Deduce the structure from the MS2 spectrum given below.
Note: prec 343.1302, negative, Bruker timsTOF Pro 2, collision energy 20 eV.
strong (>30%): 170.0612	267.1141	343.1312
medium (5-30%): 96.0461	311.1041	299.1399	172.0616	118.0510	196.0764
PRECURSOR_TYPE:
[M-H]-
What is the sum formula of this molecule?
C18H20N2O5
Output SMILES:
COCC(NC(=O)CCNC(=O)c1ccc2ccccc2c1)C(=O)O
